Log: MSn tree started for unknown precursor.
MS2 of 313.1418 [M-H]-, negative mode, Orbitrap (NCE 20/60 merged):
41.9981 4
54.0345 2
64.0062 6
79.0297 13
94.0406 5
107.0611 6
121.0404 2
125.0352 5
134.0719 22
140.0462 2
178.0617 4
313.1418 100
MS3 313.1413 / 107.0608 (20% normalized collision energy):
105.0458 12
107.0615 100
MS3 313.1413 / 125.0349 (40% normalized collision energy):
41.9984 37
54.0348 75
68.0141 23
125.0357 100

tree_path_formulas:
C15H17N6O2-, minus C9H10N4O2 gives C6H7N2-
C15H17N6O2-, minus C10H12N4 gives C5H5N2O2-
formula	C15H18N6O2
smiles	Cn1c(=O)cc(N2CC3CN(c4ccncn4)CC3C2)[nH]c1=O
